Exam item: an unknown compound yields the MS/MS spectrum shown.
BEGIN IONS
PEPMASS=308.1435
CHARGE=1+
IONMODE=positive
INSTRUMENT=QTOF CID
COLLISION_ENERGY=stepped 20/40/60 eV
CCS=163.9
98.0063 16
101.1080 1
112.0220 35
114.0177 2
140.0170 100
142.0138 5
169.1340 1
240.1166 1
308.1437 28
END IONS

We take [M+H]+, so the intact neutral weighs 308.1435 - 1.0073 = 307.1362 Da.
10 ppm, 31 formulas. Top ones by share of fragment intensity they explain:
C12H22FN3O3S -1.2 ppm, 95%
C15H21N3O2S +2.5 ppm, 95%
C8H18FN9OS +7.5 ppm, 95%
Tie-break: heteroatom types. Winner C15H21N3O2S (+2.5 ppm, RDBE 7); runner-up C12H22FN3O3S needs more element kinds.
Subformula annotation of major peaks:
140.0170 C6H6NOS+, loss of C9H16N2O
112.0220 C5H6NS+, loss of C10H16N2O2
98.0063 C4H4NS+, loss of C11H18N2O2
Candidate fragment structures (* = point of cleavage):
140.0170 *C(=O)CCc1nccs1
112.0220 *CCc1nccs1
98.0063 *Cc1nccs1
With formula C15H21N3O2S, the structure that explains the spectrum is O=C(CCc1nccs1)N1CCCN(C(=O)C2CC2)CC1.
